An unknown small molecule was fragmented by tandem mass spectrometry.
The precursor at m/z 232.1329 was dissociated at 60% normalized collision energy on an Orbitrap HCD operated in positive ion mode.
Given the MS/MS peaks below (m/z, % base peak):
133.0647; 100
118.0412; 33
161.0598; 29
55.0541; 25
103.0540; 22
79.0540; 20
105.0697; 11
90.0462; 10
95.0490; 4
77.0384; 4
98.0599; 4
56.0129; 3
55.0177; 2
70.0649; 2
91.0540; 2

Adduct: [M+H]+
Formula: C14H17NO2
Smiles: COc1ccc(C=CC(=O)N2CCCC2)cc1
Name: Piperlotine A
Reported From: Piper sarmentosum, Piper lolot
